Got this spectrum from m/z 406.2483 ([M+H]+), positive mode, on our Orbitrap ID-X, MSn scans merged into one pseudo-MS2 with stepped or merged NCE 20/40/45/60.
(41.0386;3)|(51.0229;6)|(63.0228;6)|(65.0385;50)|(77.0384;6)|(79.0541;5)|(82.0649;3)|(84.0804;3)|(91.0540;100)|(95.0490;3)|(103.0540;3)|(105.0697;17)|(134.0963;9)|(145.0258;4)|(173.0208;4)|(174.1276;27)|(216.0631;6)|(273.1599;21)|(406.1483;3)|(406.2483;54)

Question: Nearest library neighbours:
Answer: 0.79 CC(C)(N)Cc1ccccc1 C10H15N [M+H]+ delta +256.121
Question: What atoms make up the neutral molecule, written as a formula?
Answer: C25H31N3O2
Question: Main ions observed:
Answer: 273.1599 C16H21N2O2+; 174.1276 C12H16N+; 134.0963 C9H12N+; 105.0697 C8H9+; 91.0540 C7H7+; 77.0384 C6H5+; 65.0385 C5H5+; 51.0229 C4H3+
Question: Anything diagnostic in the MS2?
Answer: 91.0540 = benzyl/tropylium, 84.0804 = tetrahydropyridinium (piperidine type), 77.0384 = phenyl
Question: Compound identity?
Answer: N-(1-BENZYLPIPERIDIN-4-YL)-5-OXO-1-(2-PHENYLETHYL)PYRROLIDINE-3-CARBOXAMIDE
Question: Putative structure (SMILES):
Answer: O=C(NC1CCN(Cc2ccccc2)CC1)C1CC(=O)N(CCc2ccccc2)C1
